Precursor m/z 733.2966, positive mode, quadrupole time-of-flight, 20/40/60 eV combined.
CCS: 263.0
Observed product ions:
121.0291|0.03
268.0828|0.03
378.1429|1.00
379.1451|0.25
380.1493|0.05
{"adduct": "[2M+Na]+", "neutral_mass": "355.1532", "formula": "C19H21N3O4", "fragments": "378.1429 C19H21N3NaO4+", "name": "4-[(3,5-dimethyl-1,2-oxazol-4-yl)methoxy]-N-methyl-N-[(5-methyl-1,2-oxazol-3-yl)methyl]benzamide", "smiles": "Cc1cc(CN(C)C(=O)c2ccc(OCc3c(C)noc3C)cc2)no1"}
